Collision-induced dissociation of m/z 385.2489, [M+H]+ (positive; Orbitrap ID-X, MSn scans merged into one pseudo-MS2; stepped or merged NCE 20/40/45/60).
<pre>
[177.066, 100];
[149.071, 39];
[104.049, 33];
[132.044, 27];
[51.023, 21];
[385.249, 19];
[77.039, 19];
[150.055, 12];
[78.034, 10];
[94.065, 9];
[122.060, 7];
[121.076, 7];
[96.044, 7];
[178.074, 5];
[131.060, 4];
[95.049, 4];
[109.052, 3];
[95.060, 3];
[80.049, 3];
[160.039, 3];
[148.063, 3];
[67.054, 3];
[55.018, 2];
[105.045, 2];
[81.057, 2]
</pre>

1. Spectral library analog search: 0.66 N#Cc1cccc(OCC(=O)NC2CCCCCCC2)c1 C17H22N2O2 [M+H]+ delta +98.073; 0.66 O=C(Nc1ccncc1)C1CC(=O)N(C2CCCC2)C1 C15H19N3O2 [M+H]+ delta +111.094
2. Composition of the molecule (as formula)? C23H32N2O3
3. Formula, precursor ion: C23H33N2O3+
4. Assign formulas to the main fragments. 177.066 C9H9N2O2+; 149.071 C8H9N2O+; 104.049 C7H6N+
5. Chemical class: Organoheterocyclic compounds > Isoindoles and derivatives > Isoindoles
6. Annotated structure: CC1CCC2C(C)(C)C(O)CCC2(C)C12Cc1c(O)cc3c(c1O2)C(N)=NC3
